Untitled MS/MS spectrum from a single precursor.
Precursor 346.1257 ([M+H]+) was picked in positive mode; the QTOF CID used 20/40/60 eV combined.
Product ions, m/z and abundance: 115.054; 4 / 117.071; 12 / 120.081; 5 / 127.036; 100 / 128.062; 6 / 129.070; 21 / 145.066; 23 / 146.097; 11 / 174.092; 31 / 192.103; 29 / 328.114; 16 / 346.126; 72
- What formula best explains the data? C19H17F2NO3
- What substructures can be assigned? carboxylic acid; amide; benzene ring; pyrrolidine; aryl fluoride
- Which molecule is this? rac-(3R,4R)-1-[2-(2,6-difluorophenyl)acetyl]-4-phenylpyrrolidine-3-carboxylic acid
- Output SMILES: O=C(O)C1CN(C(=O)Cc2c(F)cccc2F)CC1c1ccccc1
